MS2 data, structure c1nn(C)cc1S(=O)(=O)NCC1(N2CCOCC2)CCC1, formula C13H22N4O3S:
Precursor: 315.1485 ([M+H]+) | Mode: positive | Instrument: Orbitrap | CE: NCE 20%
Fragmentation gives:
88.075 (I=8) C4H10NO+
145.007 (I=13) C4H5N2O2S+
154.122 (I=6) C9H16NO+
228.080 (I=8) C9H14N3O2S+
315.148 (I=100) C13H23N4O3S+
